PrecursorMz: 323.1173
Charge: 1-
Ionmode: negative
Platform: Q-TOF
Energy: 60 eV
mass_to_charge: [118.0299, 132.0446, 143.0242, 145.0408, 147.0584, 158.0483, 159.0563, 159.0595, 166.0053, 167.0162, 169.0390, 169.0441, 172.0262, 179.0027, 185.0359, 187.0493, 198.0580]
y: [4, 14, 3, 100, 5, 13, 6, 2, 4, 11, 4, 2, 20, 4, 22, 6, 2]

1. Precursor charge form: [M-H]-
2. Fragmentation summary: 187.0493 C10H7N2O2-, 185.0359 C10H5N2O2-, 172.0262 C9H4N2O2-, 166.0053 C8H5ClNO-, 132.0446 C8H6NO-
3. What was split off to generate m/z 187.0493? C6H13ClO
4. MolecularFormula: C16H21ClN2O3
5. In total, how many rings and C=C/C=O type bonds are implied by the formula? 7
6. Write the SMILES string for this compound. COCCN(CC1CC1)C(=O)c1cc(NC(C)=O)ccc1Cl
